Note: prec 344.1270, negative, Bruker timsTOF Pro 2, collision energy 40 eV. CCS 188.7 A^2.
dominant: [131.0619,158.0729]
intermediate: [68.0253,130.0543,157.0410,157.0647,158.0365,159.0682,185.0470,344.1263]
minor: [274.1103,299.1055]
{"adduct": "[M-H]-", "formula": "C18H15N7O", "smiles": "Cc1cc(-n2cncn2)ccc1C(=O)Nc1ccc(-n2nccn2)cc1"}
